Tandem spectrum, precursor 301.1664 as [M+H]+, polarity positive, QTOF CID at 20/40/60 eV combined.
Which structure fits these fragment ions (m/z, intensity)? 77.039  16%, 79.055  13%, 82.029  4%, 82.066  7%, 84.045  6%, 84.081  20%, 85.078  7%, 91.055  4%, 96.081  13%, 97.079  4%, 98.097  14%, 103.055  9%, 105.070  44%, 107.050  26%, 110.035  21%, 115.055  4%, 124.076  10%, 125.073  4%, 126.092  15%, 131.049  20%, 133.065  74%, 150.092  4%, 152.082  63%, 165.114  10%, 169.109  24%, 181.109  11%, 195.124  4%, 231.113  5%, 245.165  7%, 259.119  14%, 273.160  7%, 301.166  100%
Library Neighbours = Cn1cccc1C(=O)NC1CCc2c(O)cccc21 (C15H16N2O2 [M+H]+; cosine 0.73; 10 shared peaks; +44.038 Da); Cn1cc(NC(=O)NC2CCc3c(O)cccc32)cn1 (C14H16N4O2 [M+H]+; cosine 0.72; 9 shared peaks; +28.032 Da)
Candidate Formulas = C16H20N4O2 (+1.7 ppm), C8H25ClN8S (-6.7 ppm), C12H26ClFN2O3 (-8.2 ppm), C10H25ClN4O4 (+9.0 ppm); 26 CHNOPSFCl formulas within 10 ppm
Formula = C16H20N4O2
Precursor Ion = C16H21N4O2+
Fragments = 169.109 C7H13N4O+, 152.082 C7H10N3O+, 133.065 C9H9O+, 131.049 C9H7O+, 110.035 C4H4N3O+, 107.050 C7H7O+, 105.070 C8H9+, 77.039 C6H5+
Diagnostic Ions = 77.039 = phenyl
Smiles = Cc1c(C(=O)NCC2Cc3ccccc3O2)nnn1C(C)C
Name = N-[(2,3-dihydro-1-benzofuran-2-yl)methyl]-5-methyl-1-(propan-2-yl)-1H-1,2,3-triazole-4-carboxamide
